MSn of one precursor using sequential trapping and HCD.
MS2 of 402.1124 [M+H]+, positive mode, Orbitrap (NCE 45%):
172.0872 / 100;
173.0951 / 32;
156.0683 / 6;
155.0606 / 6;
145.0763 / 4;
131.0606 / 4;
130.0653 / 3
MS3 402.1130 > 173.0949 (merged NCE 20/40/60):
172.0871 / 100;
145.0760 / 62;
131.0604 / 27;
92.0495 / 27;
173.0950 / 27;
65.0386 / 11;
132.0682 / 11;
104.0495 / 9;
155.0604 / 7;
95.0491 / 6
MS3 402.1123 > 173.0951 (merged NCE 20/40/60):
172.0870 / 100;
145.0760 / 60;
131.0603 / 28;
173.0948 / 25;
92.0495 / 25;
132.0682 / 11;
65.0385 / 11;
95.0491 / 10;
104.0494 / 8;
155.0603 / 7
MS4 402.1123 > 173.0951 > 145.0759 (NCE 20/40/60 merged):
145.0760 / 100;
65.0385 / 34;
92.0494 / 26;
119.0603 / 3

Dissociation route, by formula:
C19H20N3O5S+ -(C9H9O5S)-> C10H11N3+
{"formula": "C19H19N3O5S", "smiles": "COC(=O)c1ccc(S(=O)(=O)Nc2cc(C)nn2-c2ccccc2)cc1OC"}
